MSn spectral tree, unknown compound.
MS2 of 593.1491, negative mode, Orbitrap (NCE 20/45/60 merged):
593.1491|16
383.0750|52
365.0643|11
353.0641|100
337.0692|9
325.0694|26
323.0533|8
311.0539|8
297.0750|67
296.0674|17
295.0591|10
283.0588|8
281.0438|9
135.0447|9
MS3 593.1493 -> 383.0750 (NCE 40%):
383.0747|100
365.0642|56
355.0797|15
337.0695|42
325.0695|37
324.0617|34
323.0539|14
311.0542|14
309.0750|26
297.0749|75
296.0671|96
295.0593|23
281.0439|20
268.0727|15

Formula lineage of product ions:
C27H29O15- -(C7H14O7)-> C20H15O8-
Q: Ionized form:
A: [M-H]-
Q: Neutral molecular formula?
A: C27H30O15
Q: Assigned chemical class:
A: Isoflavonoid C-glycosides
Q: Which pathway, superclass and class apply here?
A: Shikimates and Phenylpropanoids; Isoflavonoids; Isoflavones
Q: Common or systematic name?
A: Paniculatin
Q: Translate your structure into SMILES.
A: O=c1c(-c2ccc(O)cc2)coc2c(C3OC(CO)C(O)C(O)C3O)c(O)c(C3OC(CO)C(O)C(O)C3O)c(O)c12
